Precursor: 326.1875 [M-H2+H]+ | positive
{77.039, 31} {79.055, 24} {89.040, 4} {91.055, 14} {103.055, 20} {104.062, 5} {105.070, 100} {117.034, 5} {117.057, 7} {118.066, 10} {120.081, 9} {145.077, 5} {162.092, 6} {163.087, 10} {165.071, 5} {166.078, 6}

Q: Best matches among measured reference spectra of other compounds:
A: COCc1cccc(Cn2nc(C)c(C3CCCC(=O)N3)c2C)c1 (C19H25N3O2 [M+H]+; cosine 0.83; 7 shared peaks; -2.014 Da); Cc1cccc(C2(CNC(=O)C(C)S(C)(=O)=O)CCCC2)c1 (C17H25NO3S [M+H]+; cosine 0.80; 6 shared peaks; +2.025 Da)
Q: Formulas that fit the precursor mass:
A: C17H30NO3P (-1.4 ppm), C19H25N3O2 (+3.7 ppm), C11H30ClN7S (-4.0 ppm), C9H23F2N9O2 (+4.9 ppm), C12H30FN5S2 (+9.8 ppm); 26 CHNOPSFCl formulas within 10 ppm
Q: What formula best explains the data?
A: C19H25N3O2
Q: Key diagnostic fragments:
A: 91.055 = benzyl/tropylium; 77.039 = phenyl
Q: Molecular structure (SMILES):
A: CC(NC(=O)N1CCC(C2CCCO2)CC1)c1cccc(C#N)c1
Q: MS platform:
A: Bruker timsTOF Pro 2
Q: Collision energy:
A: 60 eV
Q: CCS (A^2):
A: 179.9
